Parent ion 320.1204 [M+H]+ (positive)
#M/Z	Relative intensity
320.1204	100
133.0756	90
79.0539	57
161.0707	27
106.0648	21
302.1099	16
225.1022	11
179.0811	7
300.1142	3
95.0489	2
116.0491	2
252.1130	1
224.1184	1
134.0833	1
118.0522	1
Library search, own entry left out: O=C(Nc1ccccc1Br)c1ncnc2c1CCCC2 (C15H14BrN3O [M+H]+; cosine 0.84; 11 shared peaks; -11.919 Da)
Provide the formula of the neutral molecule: C16H15F2N3O2
For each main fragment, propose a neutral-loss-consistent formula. 302.1099 C16H14F2N3O+, 300.1142 C16H15FN3O2+, 161.0707 C9H9N2O+, 133.0756 C8H9N2+, 79.0539 C6H7+
Which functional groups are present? amide; benzene ring; pyrimidine
Please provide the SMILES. C1CCCc2ncnc(C(=O)Nc3cccc(OC(F)F)c3)c21
Which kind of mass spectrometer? Orbitrap ID-X
Collision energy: NCE 20/45/60 merged
